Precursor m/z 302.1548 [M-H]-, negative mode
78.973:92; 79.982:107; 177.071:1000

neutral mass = 303.1617
candidate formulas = C13H22F5NO (-0.3 ppm), C13H25N3O3S (+1.4 ppm), C16H21F4N (+3.5 ppm), C9H24F2N5O2P (-4.9 ppm), C15H23F2NO3 (-8.3 ppm); 19 CHNOPSFCl formulas within 10 ppm
formula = C13H25N3O3S
fragments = 177.071 C6H13N2O2S-, 79.982 H2NO2S-, 78.973 HNO2S-
rdbe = 3
groups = sulfonamide; urea; piperidine
smiles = O=S(N)(=O)CC1CCN(C(=O)NC2CCC(C)C2)CC1
name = N-(3-methylcyclopentyl)-4-(sulfamoylmethyl)piperidine-1-carboxamide
instrument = Bruker timsTOF Pro 2
collision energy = 20/40/60 eV combined
ccs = 181.0
